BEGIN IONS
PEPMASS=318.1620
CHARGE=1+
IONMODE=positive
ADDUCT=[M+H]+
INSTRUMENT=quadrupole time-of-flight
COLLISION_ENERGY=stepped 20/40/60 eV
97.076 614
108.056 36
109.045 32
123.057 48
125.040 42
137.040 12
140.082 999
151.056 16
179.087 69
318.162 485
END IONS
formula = C17H20FN3O2
precursor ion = C17H21FN3O2+
fragments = 179.087 C11H12FO+, 140.082 C6H10N3O+, 125.040 C7H6FO+, 109.045 C7H6F+, 108.056 C5H6N3+, 97.076 C5H9N2+
smiles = c1(C(=O)NC2CC(C)(C)Oc3cc(F)ccc32)cc(C)nn1C
name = N-(7-fluoro-2,2-dimethyl-3,4-dihydro-2H-1-benzopyran-4-yl)-1,3-dimethyl-1H-pyrazole-5-carboxamide
